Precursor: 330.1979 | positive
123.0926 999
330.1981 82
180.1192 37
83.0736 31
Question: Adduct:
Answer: [M+H]+
Question: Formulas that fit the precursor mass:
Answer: C19H24FN3O (+0.9 ppm), C10H27N5O7 (-1.3 ppm), C18H29ClFNO (-4.7 ppm), C14H27N5O2S (+6.3 ppm), C9H28ClN9S (+8.9 ppm); 24 CHNOPSFCl formulas within 10 ppm
Question: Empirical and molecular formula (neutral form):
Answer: C19H24FN3O
Question: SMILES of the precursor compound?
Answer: Cc1n[nH]c(C)c1C(C)C(=O)N1CC(c2ccc(F)cc2)CC1C
Question: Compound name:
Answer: 2-(3,5-dimethyl-1H-pyrazol-4-yl)-1-[4-(4-fluorophenyl)-2-methylpyrrolidin-1-yl]propan-1-one
Question: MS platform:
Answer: Bruker timsTOF Pro 2
Question: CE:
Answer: 40 eV
Question: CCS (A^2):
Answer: 189.7
